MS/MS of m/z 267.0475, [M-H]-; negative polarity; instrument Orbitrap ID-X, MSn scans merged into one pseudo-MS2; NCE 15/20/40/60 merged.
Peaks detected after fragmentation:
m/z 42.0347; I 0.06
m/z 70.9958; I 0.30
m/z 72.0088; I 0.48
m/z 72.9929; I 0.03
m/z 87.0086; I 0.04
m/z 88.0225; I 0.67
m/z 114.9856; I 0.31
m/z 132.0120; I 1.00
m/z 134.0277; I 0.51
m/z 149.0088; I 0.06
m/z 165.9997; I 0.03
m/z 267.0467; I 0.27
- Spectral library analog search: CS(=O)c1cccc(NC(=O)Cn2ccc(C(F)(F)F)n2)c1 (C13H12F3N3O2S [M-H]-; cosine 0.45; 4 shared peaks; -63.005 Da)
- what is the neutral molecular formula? C8H16N2O4S2
- Biosynthetic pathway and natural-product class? Amino acids and Peptides / Small peptides
- SMILES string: C(N)(CCSSCCC(N)C(=O)O)C(=O)O
